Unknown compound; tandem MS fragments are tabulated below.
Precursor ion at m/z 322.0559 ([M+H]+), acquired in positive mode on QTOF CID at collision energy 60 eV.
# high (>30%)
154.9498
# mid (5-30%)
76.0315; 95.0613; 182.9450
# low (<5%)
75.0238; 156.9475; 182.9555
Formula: C14H16BrN3O
Smiles: Cn1cc(CCCNC(=O)c2cccc(Br)c2)cn1
